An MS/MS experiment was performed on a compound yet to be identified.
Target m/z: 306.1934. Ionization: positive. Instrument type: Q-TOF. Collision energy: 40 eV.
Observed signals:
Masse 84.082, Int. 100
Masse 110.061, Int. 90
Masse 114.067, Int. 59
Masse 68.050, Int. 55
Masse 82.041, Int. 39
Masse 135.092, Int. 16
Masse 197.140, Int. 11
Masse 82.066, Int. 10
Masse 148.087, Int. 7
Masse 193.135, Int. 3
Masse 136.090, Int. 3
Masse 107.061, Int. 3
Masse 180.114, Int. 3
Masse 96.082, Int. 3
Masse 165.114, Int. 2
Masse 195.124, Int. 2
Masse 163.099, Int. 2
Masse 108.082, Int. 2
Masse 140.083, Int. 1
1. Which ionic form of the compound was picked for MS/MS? [M+H]+
2. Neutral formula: C15H23N5O2
3. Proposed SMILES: COCc1n[nH]c(C2CCCCN2Cc2c(C)noc2C)n1
